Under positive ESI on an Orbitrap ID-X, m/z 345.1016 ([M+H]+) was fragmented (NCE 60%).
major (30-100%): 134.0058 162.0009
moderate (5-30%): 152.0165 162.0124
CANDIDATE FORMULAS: C16H16N4O3S (0.0 ppm), C14H18F2N4S2 (+0.7 ppm), C17H22Cl2O3 (-0.8 ppm), C14H23Cl2FO4 (-4.1 ppm); 45 CHNOPSFCl formulas within 5 ppm
FORMULA: C16H16N4O3S
SMILES: CN1C(=O)NC2(CCN(C(=O)c3ccc4ncsc4c3)CC2)C1=O
